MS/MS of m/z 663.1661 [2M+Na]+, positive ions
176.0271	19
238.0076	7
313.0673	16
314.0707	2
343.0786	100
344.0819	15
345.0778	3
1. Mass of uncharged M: 320.0882
2. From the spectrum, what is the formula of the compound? C17H17FO3S
3. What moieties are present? benzene ring; aryl fluoride
4. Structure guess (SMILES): Cc1ccc(CS(=O)Cc2cc(F)cc3c2OCOC3)cc1
5. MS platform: Bruker timsTOF Pro 2
6. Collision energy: stepped 20/40/60 eV
7. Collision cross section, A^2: 238.1
